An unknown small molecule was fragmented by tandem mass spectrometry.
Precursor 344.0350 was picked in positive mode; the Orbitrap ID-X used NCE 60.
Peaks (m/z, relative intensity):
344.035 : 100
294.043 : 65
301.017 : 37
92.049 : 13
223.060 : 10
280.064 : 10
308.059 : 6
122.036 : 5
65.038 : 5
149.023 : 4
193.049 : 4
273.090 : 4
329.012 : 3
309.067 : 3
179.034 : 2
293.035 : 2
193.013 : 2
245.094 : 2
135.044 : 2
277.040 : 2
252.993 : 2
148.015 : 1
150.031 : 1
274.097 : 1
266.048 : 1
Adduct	[M+H]+
Neutral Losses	CH3 (a methyl radical) to 329.012, ClH (hydrogen chloride) to 308.059
Formula	C17H11Cl2N3O
Smiles	c1(-c2nc3ccccc3[nH]2)c(Cl)c2cc(Cl)ccc2n(C)c1=O
